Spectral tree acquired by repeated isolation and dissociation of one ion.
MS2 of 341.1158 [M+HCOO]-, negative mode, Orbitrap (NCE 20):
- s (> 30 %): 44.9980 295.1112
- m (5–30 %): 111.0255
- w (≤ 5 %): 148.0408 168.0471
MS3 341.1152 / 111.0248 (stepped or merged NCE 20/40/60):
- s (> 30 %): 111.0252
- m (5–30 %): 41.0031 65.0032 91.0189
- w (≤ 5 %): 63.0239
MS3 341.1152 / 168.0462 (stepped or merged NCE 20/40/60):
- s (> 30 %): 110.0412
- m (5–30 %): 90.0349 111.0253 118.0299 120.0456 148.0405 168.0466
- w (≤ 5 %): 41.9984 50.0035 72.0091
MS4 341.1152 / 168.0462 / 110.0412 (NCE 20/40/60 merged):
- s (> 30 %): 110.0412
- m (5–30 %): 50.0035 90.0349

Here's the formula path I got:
C15H18FN2O6-, minus C9H14N2O5 gives C6H4FO-
C15H18FN2O6-, minus C7H11NO4 gives C8H7FNO2-, minus C2H2O2 gives C6H5FN-
FORMULA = C14H17FN2O4
SMILES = NC(=O)C1(O)CCN(C(=O)COc2ccccc2F)CC1
